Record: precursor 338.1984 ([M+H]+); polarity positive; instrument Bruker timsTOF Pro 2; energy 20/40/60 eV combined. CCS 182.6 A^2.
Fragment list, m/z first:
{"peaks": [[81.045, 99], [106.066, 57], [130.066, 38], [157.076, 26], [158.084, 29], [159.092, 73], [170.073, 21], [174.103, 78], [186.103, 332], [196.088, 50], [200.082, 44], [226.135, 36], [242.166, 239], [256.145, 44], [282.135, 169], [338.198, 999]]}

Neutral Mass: 337.1903
Formula: C19H23N5O
Fragments: 282.135 C15H16N5O+, 242.166 C15H20N3+, 200.082 C11H10N3O+, 196.088 C12H10N3+, 186.103 C11H12N3+, 174.103 C10H12N3+, 159.092 C10H11N2+, 81.045 C4H5N2+
Smiles: c1cccc(-n2nc(C(C)(C)C)c(C)c2NC(=O)Cn2cccn2)c1
